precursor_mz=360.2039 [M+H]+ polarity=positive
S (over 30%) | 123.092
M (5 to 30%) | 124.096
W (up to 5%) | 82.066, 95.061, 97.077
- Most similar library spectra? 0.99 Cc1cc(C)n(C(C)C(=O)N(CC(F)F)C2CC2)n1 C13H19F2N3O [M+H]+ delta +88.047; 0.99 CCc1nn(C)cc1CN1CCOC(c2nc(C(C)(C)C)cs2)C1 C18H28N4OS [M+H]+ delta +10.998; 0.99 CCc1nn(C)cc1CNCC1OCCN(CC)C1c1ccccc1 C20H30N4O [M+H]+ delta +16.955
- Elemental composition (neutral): C18H25N5O3
- Any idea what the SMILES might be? C1CC1c1noc(COC2CN(C(=O)CC(C)c3c(C)n[nH]c3C)C2)n1
- Chemical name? 1-{3-[(3-cyclopropyl-1,2,4-oxadiazol-5-yl)methoxy]azetidin-1-yl}-3-(3,5-dimethyl-1H-pyrazol-4-yl)butan-1-one
- Instrument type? Bruker timsTOF Pro 2
- CE: 60 eV
- Collision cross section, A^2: 182.0
